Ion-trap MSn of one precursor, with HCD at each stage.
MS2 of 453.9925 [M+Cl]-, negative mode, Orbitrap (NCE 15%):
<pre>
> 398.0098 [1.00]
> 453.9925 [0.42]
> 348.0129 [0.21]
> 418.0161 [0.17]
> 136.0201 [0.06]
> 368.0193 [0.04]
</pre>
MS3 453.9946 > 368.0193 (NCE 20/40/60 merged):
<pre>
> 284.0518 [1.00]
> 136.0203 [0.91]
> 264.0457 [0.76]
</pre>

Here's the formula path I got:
C17H10ClF5NO4S- -(CHClF2)-> C16H9F3NO4S-
Deduce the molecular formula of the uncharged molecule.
C17H10F5NO4S
Structural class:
Organic oxygen compounds > Organooxygen compounds > Ethers
Any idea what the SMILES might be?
N#Cc1cc(F)cc(Oc2ccc(S(=O)(=O)C(F)F)c3c2CC(F)(F)C3O)c1
Q: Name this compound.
(Rac)-PT2399
